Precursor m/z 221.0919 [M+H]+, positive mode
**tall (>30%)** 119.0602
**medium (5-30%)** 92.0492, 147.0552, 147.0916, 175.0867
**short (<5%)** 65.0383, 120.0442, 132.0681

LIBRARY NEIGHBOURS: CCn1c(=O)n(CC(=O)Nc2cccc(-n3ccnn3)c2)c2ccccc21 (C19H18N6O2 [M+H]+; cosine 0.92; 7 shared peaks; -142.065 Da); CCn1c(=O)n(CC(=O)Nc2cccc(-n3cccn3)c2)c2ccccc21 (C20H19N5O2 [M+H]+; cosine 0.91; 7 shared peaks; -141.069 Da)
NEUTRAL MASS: 220.0848
CANDIDATE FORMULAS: C9H14F2N2S (+0.2 ppm), C11H12N2O3 (-0.8 ppm), C6H13ClN6O (+3.1 ppm)
FORMULA: C11H12N2O3
NEUTRAL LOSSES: CH2O2 (formic acid (or H2O + CO)) to 175.0867
RDBE: 7
SMILES: CCn1c(=O)n(CC(=O)O)c2ccccc21
INSTRUMENT: Orbitrap ID-X
COLLISION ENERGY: NCE 60
